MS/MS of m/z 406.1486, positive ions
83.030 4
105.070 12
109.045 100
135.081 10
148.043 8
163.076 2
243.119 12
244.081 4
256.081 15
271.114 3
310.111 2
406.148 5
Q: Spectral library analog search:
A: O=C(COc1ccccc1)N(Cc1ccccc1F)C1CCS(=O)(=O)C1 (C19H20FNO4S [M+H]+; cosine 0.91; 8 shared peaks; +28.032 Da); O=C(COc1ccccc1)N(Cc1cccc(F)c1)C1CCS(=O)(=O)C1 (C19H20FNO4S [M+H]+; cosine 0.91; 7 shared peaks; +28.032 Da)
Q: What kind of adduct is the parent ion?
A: [M+H]+
Q: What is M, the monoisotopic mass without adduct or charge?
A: 405.1410
Q: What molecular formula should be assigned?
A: C21H24FNO4S
Q: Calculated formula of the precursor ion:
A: C21H25FNO4S+
Q: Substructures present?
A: amide, sulfone, benzene ring, aryl fluoride
Q: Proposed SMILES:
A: Cc1cccc(OCC(=O)N(Cc2ccccc2F)C2CCS(=O)(=O)C2)c1C
Q: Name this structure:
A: 2-(2,3-dimethylphenoxy)-N-(1,1-dioxo-1lambda6-thiolan-3-yl)-N-[(2-fluorophenyl)methyl]acetamide
Q: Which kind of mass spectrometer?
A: Bruker timsTOF Pro 2
Q: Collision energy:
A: stepped 20/40/60 eV
Q: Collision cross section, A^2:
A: 197.1
